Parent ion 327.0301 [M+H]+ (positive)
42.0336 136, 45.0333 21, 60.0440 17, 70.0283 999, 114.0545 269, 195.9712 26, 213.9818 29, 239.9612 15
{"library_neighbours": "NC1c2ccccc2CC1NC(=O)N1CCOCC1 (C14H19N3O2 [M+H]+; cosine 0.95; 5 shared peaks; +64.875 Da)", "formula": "C14H12Cl2N2O3", "smiles": "O=C(Oc1c(Cl)cc(Cl)c2cccnc12)N1CCOCC1", "instrument": "Orbitrap ID-X", "collision_energy": "NCE 60%"}
